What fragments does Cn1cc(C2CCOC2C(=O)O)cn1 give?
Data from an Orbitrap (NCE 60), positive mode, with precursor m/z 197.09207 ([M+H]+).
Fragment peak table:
# m/z;Height
42.03366;114
54.03357;65
68.04913;59
80.04908;103
82.06474;42
83.05999;72
94.06476;95
95.05997;999
109.03929;42
109.07561;64
121.07570;72
123.09129;45
